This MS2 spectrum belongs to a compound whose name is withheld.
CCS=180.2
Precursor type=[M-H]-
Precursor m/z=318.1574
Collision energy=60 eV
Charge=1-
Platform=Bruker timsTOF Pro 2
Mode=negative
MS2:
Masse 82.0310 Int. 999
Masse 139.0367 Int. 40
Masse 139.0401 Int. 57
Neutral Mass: 319.1644
Formula: C15H21N5O3
Rdbe: 8
Groups: urea, pyrazole
Name: 3-(5-methyl-1,2-oxazol-3-yl)-1-[(2R,3S)-2-(1,3,5-trimethyl-1H-pyrazol-4-yl)oxolan-3-yl]urea
Smiles: Cc1cc(NC(=O)NC2CCOC2c2c(C)nn(C)c2C)no1
